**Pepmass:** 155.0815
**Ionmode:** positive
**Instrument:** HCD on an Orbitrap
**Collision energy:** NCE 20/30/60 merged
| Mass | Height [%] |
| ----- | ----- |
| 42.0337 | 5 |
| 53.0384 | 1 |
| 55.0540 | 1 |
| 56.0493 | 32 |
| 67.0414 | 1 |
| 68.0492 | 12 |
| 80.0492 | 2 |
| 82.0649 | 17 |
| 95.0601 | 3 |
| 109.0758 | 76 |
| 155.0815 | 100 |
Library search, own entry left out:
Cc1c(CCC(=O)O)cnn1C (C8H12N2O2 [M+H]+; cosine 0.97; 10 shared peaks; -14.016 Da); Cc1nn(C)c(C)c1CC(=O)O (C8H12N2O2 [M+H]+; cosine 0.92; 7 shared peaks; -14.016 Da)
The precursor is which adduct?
[M+H]+
Monoisotopic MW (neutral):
154.0742
Candidate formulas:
C7H10N2O2 (0.0 ppm)
Give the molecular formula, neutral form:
C7H10N2O2
Which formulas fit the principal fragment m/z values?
109.0758 C6H9N2+; 95.0601 C5H7N2+
Groups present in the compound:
carboxylic acid; pyrazole
Candidate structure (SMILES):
n1(C)ncc(CC(=O)O)c1C
